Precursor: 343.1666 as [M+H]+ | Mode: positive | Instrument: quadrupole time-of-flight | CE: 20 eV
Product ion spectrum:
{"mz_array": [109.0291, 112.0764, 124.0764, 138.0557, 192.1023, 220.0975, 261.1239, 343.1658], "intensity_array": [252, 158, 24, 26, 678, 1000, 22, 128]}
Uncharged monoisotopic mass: 342.1580
Elemental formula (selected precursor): C19H23N2O4+
Fragment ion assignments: 220.0975 C12H14NO3+; 192.1023 C11H14NO2+; 112.0764 C6H10NO+; 109.0291 C6H5O2+
Can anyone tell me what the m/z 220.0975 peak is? C12H14NO3+
What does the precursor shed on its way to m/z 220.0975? C7H9NO
What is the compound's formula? C19H22N2O4
Rings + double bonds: 10
Structural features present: amide; methoxy; benzene ring; piperidine; furan
Deduced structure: COc1ccccc1NC(=O)C1CCN(C(=O)c2occc2C)CC1
